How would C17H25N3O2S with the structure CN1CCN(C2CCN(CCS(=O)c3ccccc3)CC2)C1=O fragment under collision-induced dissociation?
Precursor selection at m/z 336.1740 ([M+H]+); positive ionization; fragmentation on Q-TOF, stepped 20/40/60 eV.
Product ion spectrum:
210.160[100]; 153.103[49]; 336.174[23]; 139.087[20]; 183.137[16]; 84.081[16]; 167.118[15]; 85.088[12]
Collision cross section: 177.4
